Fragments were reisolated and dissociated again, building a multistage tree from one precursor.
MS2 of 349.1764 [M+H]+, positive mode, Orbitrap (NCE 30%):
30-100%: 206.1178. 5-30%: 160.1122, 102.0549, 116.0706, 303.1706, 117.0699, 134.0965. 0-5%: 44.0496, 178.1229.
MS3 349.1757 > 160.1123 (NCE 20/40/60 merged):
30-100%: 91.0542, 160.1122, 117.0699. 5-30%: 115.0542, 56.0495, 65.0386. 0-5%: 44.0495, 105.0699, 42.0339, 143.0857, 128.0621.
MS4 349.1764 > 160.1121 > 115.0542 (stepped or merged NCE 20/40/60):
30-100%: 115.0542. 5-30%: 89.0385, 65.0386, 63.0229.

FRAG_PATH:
C18H25N2O5+ -(C7H11NO5)-> C11H14N+ -(C2H7N)-> C9H7+
1. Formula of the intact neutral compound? C18H24N2O5
2. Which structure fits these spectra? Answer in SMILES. CC(NC(CCc1ccccc1)C(=O)O)C(=O)N1CCCC1C(=O)O
3. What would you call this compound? Enalaprilat
